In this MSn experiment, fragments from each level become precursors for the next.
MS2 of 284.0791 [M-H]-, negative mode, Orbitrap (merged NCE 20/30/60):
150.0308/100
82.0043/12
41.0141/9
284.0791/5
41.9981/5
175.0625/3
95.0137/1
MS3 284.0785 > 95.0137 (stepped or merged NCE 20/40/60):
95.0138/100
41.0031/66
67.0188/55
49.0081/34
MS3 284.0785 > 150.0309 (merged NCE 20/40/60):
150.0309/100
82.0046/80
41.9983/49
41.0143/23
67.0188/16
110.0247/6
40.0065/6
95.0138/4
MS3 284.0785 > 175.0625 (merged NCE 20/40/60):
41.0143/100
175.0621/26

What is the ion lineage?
C13H10N5O3- -(C7H6N2O)-> C6H4N3O2-
FORMULA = C13H11N5O3
SMILES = O=C(NCc1ccccn1)Nc1nnc(-c2ccco2)o1
